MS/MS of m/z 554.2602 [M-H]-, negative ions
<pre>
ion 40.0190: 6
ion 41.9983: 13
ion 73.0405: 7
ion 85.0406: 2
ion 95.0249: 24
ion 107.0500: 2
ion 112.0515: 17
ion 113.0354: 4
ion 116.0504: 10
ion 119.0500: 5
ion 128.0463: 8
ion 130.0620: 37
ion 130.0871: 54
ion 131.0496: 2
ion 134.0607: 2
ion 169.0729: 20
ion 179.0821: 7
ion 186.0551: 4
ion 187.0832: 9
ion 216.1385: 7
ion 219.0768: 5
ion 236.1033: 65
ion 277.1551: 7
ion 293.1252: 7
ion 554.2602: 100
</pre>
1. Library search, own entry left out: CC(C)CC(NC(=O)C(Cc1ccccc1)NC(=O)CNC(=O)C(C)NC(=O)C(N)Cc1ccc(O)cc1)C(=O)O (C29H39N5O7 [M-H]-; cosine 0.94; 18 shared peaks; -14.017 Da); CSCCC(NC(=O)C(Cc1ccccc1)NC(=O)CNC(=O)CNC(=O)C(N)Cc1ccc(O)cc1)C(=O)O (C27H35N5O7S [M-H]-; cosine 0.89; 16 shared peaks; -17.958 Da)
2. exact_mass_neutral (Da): 555.2693
3. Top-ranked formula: C28H37N5O7
4. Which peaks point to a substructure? 41.9983 = cyanate
5. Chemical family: Amino acids, peptides, and analogues
6. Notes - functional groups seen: carboxylic acid, amide, phenol, primary amine, benzene ring
7. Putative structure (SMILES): O=C(CNC(=O)C(N)Cc1ccc(O)cc1)NCC(=O)NC(Cc1ccccc1)C(=O)NC(CC(C)C)C(=O)O
8. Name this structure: Leu-enkephalin
9. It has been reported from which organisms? Mytilus edulis
10. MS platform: Orbitrap ID-X, MSn scans merged into one pseudo-MS2
11. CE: merged NCE 20/40/45/60
